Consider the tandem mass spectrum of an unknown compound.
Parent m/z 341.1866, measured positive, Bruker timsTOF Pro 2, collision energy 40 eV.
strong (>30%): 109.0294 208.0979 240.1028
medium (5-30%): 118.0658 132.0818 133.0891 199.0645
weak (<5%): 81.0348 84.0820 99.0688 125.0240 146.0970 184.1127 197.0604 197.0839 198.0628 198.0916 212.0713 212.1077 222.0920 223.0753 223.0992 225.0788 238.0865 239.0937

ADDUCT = [M+H]+
FORMULA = C20H24N2O3
SMILES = CC1Cc2ccccc2N1Cc1occc1C(=O)N1CCCC(O)C1
